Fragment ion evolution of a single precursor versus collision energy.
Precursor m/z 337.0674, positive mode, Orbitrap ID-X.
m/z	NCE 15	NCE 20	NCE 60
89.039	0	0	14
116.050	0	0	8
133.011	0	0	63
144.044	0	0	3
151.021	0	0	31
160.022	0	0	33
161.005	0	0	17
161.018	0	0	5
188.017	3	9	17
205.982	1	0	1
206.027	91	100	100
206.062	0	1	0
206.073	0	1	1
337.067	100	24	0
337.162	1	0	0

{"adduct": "[M+H]+", "fragments": "188.017 C10H6NOS+, 160.022 C9H6NS+", "formula": "C15H16N2O3S2", "smiles": "CS(=O)(=O)C1CCN(C(=O)c2ncsc2-c2ccccc2)C1"}
